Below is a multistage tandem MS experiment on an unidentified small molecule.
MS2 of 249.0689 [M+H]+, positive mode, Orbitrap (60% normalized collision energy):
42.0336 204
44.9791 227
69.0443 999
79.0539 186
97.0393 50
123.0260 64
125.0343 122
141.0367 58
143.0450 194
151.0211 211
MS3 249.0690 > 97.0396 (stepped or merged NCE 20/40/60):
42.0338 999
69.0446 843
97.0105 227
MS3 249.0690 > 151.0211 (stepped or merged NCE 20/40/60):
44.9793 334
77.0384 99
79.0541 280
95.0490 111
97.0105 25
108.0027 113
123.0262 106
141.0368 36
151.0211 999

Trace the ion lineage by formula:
C12H13N2O2S+ -(C8H8OS)-> C4H5N2O+
C12H13N2O2S+ -(C4H6N2O)-> C8H7OS+
Formula: C12H12N2O2S
Name: Enoximone
Smiles: Cc1[nH]c(=O)[nH]c1C(=O)c1ccc(SC)cc1
